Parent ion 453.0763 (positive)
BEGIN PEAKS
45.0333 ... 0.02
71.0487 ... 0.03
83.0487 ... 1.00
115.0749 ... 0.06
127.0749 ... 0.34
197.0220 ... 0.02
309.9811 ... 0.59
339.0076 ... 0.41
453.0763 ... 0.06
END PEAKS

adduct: [M+H]+
formula: C17H19F3N2O5S2
precursor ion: C17H20F3N2O5S2+
fragments: 339.0076 C11H10F3N2O3S2+; 309.9811 C10H7F3NO3S2+; 127.0749 C7H11O2+; 115.0749 C6H11O2+; 83.0487 C5H7O+
smiles: Cc1sc(C)c(S(=O)(=O)N2CCC3(CC2)OCCO3)c1-c1cc(C(F)(F)F)on1
instrument: Orbitrap ID-X
collision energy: stepped or merged NCE 20/30
